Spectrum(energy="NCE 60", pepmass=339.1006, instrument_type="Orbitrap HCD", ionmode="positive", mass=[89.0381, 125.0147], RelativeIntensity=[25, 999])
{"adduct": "[M+H]+", "neutral_mass": "338.0934", "candidate_formulas": "C18H15ClN4O (-0.3 ppm), C10H18F4N2O4S (+2.9 ppm), C13H15ClF4N4 (+3.5 ppm), C16H14N6OS (-4.9 ppm); 48 CHNOPSFCl formulas within 5 ppm", "formula": "C18H15ClN4O", "smiles": "N#Cc1c2n(c3c(=O)n(Cc4ccccc4Cl)cnc13)CCCC2"}
